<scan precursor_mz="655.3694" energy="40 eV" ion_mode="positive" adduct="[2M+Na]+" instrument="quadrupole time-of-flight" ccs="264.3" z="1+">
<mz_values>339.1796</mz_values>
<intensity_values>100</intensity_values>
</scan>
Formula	C17H24N4O2
Fragments	339.1796 C17H24N4NaO2+
